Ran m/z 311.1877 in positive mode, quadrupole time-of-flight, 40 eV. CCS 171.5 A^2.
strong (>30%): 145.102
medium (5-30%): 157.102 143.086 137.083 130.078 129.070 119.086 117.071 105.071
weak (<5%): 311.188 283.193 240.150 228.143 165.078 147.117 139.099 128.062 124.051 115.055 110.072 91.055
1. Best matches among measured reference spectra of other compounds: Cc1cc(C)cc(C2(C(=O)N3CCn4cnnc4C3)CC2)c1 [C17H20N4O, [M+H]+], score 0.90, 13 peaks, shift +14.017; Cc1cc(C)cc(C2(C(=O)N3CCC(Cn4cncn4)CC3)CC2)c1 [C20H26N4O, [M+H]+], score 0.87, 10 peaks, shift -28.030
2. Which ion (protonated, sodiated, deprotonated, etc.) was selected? [M+H]+
3. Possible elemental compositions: C18H22N4O (+3.4 ppm), C18H30S2 (+4.9 ppm), C15H32ClO2P (-7.8 ppm); 22 CHNOPSFCl formulas within 10 ppm
4. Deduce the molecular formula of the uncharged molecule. C18H22N4O
5. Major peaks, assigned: 145.102 C11H13+; 143.086 C11H11+; 137.083 C6H9N4+; 130.078 C10H10+; 129.070 C10H9+; 119.086 C9H11+; 117.071 C9H9+; 105.071 C8H9+
6. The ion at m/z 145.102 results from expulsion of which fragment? C7H10N4O
7. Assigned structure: n1c(C)nc2n1CCN(C(=O)C1(c3cc(C)cc(C)c3)CC1)C2
